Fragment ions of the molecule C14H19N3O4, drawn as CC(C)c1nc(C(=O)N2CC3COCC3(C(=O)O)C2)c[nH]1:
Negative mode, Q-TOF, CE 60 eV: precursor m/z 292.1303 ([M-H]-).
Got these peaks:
mz,intensity,formula
93.0458,15,C5H5N2-
94.0537,8,C5H6N2-
108.0695,9,C6H8N2-
109.0775,100,C6H9N2-
134.0736,6,C7H8N3-
152.0834,4,C7H10N3O-
156.0665,17,C7H10NO3-
202.1000,4,C11H12N3O-
